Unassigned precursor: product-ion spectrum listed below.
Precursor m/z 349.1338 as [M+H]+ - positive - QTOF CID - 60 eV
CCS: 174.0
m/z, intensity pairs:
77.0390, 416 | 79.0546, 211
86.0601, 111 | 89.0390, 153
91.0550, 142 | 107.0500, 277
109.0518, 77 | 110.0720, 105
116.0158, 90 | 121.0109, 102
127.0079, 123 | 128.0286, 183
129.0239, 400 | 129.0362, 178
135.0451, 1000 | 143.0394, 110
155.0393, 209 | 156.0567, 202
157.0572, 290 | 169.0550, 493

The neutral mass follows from [M+H]+ as 349.1338 - 1.0073 = 348.1265 Da.
Taking C16H20N4O3S from the 87 candidates at 10 ppm (+2.6 ppm error, RDBE 9).
How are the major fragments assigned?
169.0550 C6H9N4S+, loss of C10H12O3
155.0393 C5H7N4S+, loss of C11H14O3
135.0451 C8H7O2+, loss of C8H14N4OS
128.0286 C4H6N3S+, loss of C12H15NO3
107.0500 C7H7O+, loss of C9H14N4O2S
79.0546 C6H7+, loss of C10H14N4O3S
77.0390 C6H5+, loss of C10H16N4O3S; phenyl
Record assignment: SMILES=c1(N2CCOCC2)nnc(SCc2cccc(C(=O)O)c2)n1CC; formula=C16H20N4O3S
